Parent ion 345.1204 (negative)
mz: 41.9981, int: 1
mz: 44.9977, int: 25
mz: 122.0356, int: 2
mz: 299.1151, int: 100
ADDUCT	[M+HCOO]-
FORMULA	C15H16N4O3
PRECURSOR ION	C16H17N4O5-
SMILES	COc1cccc(C(=O)NCCNC(=O)c2cnccn2)c1
INSTRUMENT	Orbitrap ID-X
COLLISION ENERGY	NCE 20%
